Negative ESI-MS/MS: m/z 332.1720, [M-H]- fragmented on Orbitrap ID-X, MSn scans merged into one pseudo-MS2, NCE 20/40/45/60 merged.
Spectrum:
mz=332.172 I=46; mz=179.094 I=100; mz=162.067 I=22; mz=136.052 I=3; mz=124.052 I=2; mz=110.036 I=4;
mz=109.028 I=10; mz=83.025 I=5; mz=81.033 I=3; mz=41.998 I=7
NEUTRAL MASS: 333.1801
PRECURSOR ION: C16H22N5O3-
FRAGMENTS: 179.094 C8H11N4O-, 162.067 C8H8N3O-, 136.052 C6H6N3O-, 110.036 C4H4N3O-, 109.028 C4H3N3O-, 83.025 C3H3N2O-, 81.033 C3H3N3-, 41.998 CNO-
DIAGNOSTIC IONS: 41.998 = cyanate
FORMULA: C16H23N5O3
RDBE: 8
GROUPS: amide, lactam, pyrrolidine
SMILES: O=C(CN1CCCCCC1=O)NC1CCN(c2ncc[nH]c2=O)C1
